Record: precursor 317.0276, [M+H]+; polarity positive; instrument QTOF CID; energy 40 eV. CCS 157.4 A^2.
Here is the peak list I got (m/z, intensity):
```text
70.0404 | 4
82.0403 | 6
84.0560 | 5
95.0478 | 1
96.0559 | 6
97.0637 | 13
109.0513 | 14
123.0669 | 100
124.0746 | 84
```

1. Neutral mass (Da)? 316.0197
2. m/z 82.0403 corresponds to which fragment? C3H4N3+
3. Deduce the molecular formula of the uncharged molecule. C11H10ClFN4O2S
4. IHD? 8
5. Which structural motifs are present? sulfonamide, benzene ring, aryl fluoride, aryl chloride
6. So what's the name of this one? 4-(2-chloro-5-fluorobenzenesulfonyl)-4H,5H,6H,7H-[1,2,4]triazolo[1,5-a]pyrimidine
7. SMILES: O=S(=O)(c1cc(F)ccc1Cl)N1CCCn2ncnc21
